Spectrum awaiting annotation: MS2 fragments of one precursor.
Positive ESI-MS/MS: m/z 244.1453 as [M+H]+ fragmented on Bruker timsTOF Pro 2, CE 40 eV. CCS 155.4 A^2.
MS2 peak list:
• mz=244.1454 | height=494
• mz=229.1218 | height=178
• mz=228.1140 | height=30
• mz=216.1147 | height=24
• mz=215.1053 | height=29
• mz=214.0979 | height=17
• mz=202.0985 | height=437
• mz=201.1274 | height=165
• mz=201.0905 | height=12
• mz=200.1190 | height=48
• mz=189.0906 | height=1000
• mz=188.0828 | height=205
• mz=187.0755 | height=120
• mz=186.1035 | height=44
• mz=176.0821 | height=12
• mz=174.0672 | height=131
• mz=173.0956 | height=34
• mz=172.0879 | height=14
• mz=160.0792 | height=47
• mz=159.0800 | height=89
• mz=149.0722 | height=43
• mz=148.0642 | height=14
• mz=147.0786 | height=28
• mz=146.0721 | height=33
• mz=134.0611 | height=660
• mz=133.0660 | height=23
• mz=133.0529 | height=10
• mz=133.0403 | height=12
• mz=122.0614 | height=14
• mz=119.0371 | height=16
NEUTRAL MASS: 243.1372
PRECURSOR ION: C14H18N3O+
FRAGMENTS: 229.1218 C13H15N3O+, 202.0985 C11H12N3O+, 200.1190 C12H14N3+, 189.0906 C10H11N3O+, 188.0828 C10H10N3O+, 187.0755 C10H9N3O+, 186.1035 C11H12N3+, 174.0672 C9H8N3O+
NEUTRAL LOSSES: CH3 (a methyl radical) to 229.1218
FORMULA: C14H17N3O
RDBE: 8
GROUPS: methoxy, benzene ring
SMILES: COc1ccc(-c2nnc3n2CCCCC3)cc1
